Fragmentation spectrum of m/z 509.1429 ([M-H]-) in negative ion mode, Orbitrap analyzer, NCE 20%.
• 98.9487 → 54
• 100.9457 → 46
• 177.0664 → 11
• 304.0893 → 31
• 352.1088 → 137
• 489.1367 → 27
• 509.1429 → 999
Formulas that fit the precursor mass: C17H32FO14P (-2.3 ppm), C26H21F3N4O4 (-2.6 ppm), C17H32F2N2O9S2 (-3.0 ppm); 243 CHNOPSFCl formulas within 5 ppm. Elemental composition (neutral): C26H21F3N4O4. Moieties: amide; benzene ring; pyridine; aryl fluoride. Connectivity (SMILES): O=C(Nc1cc(Oc2cc(F)c(NC(=O)C3(C(=O)Nc4ccc(F)cc4)CC3)cc2F)ccn1)C1CC1. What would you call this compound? Altiratinib.
